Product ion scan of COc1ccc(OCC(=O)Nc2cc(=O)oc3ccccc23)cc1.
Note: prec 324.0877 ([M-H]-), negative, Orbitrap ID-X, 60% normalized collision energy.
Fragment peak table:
108.0210[100] C6H4O2-;117.0339[12] C8H5O-;118.0292[13] C7H4NO-;123.0445[4] C7H7O2-;145.0284[3] C9H5O2-;160.0392[4] C9H6NO2-;172.0395[6] C10H6NO2-;173.0473[12] C10H7NO2-;200.0343[18] C11H6NO3-;251.0575[3]
